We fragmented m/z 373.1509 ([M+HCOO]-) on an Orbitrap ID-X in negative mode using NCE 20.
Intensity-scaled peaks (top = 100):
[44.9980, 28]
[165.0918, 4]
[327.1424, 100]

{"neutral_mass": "328.1522", "formula": "C16H24O7", "precursor_ion": "C17H25O9-", "smiles": "c1(OC2OC(CO)C(O)C(O)C2O)ccc(CCC(C)O)cc1"}
